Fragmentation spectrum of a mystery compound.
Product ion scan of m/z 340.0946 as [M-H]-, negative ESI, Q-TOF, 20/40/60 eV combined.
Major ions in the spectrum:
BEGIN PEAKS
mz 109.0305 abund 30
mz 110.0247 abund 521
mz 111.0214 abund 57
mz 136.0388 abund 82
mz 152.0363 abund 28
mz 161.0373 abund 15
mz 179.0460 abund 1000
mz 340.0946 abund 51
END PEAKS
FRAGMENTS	136.0388 C7H6NO2-; 110.0247 C5H4NO2-; 109.0305 C6H5O2-
FORMULA	C17H15N3O5
SMILES	COC(=O)c1ccc(-c2noc(C(C)NC(=O)c3ccoc3)n2)cc1
NAME	methyl 4-(5-{1-[(furan-3-yl)formamido]ethyl}-1,2,4-oxadiazol-3-yl)benzoate
